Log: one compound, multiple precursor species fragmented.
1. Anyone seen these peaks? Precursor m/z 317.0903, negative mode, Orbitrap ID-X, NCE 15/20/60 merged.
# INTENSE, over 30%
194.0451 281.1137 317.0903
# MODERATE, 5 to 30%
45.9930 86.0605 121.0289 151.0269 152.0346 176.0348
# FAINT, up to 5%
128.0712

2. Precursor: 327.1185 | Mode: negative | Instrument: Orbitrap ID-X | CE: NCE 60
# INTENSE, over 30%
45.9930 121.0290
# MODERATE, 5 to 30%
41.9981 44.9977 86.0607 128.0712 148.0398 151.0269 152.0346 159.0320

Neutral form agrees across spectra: 282.1209 from 317.0903 as [M+Cl]-, 282.1203 from 327.1185 as [M+HCOO]-.
1. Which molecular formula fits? C13H18N2O5
2. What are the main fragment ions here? from the [M+Cl]- precursor, 281.1137 C13H17N2O5-; 194.0451 C9H8NO4-; 176.0348 C9H6NO3-; 121.0289 C7H5O2-; 45.9930 NO2-
3. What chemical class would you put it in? Benzene and substituted derivatives
4. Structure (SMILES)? CC(C)C(=O)NC(CO)C(O)c1ccc([N+](=O)[O-])cc1
5. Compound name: Corynecin III
